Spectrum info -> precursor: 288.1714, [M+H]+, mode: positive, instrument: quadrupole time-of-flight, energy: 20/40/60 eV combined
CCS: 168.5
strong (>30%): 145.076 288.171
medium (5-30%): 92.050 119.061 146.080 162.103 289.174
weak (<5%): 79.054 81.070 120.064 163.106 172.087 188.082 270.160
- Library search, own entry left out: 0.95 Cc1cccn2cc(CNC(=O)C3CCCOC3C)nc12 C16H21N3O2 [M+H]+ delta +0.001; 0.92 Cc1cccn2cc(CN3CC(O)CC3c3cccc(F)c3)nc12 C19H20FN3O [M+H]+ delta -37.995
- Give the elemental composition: C16H21N3O2
- Fragmentation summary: 162.103 C9H12N3+; 145.076 C9H9N2+; 119.061 C7H7N2+
- SMILES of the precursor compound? Cc1cccn2cc(CNC(=O)C(C)(O)C3CCC3)nc12
- Compound: 2-cyclobutyl-2-hydroxy-N-({8-methylimidazo[1,2-a]pyridin-2-yl}methyl)propanamide
